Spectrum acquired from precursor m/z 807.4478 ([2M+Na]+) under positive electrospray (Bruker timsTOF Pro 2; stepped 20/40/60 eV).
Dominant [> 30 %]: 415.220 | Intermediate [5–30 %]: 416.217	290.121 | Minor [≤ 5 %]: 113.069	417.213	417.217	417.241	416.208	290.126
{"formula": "C17H28N8O3", "smiles": "CC(C)n1nccc1NC(=O)NCC(O)CNC(=O)Nc1ccnn1C(C)C"}
